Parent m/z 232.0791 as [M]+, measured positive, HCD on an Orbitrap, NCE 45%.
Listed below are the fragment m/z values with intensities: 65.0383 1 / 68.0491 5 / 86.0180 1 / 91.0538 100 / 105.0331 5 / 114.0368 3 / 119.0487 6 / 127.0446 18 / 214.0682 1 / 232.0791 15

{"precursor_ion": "C13H14NOS+", "fragments": "127.0446 C6H9NS+, 119.0487 C8H7O+, 105.0331 C7H5O+, 91.0538 C7H7+", "diagnostic_ions": "105.0331 = benzoyl", "formula": "C13H14NOS+", "class": "Organic oxygen compounds > Organooxygen compounds > Carbonyl compounds", "groups": "ketone, benzene ring, thiazole", "smiles": "c1(C(=O)C[n+]2csc(C)c2C)ccccc1", "name": "Alagebrium"}
